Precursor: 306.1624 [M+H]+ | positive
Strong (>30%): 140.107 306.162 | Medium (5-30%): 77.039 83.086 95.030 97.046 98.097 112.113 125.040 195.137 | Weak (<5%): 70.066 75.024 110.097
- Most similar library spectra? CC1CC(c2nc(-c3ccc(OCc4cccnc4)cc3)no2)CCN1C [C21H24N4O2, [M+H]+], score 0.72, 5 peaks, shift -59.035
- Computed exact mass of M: 305.1540
- Candidate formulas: C14H25FNO3P (-1.6 ppm), C16H20FN3O2 (+3.8 ppm), C11H18F3N7 (-8.0 ppm); 24 CHNOPSFCl formulas within 10 ppm
- Suggest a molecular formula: C16H20FN3O2
- Deduced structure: CC1CC(c2nc(COc3ccccc3F)no2)CCN1C
- Which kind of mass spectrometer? Bruker timsTOF Pro 2
- Which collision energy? stepped 20/40/60 eV
